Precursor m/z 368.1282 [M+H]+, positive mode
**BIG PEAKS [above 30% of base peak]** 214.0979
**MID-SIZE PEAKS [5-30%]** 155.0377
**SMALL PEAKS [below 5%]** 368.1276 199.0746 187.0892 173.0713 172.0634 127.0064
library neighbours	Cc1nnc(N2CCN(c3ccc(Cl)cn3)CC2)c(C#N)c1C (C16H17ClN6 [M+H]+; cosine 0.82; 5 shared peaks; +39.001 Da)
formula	C19H18ClN5O
fragments	214.0979 C12H12N3O+, 155.0377 C7H8ClN2+
smiles	Cc1ccc(-c2ccnn2C)cc1NC(=O)c1nc(C2CC2)ncc1Cl
instrument	Bruker timsTOF Pro 2
collision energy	40 eV
ccs	195.4
